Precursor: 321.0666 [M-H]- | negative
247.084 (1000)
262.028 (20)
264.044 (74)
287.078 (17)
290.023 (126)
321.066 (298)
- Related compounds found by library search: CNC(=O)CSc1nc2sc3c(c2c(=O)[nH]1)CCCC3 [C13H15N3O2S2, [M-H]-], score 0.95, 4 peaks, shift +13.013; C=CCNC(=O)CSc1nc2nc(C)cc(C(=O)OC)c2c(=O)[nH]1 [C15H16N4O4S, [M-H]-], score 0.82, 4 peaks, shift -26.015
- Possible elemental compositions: C13H14N4O4S (+0.9 ppm), C8H9F3N8O3 (-3.4 ppm), C8H15ClN8O2S (+3.6 ppm), C10H16Cl2N6O2 (+8.4 ppm); 84 CHNOPSFCl formulas within 10 ppm
- Empirical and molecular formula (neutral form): C13H14N4O4S
- Annotated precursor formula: C13H13N4O4S-
- Calc. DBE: 9
- SMILES: CNC(=O)CSc1nc2nc(C)cc(C(=O)OC)c2c(=O)[nH]1
- Any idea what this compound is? methyl 7-methyl-2-{[(methylcarbamoyl)methyl]sulfanyl}-4-oxo-3H,4H-pyrido[2,3-d]pyrimidine-5-carboxylate
- Instrument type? Bruker timsTOF Pro 2
- Energy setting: 20 eV
- CCS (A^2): 174.0
